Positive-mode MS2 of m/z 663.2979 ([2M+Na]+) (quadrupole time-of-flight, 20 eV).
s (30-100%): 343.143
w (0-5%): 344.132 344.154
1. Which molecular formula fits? C17H21FN2O3
2. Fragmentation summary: 343.143 C17H21FN2NaO3+
3. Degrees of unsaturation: 8
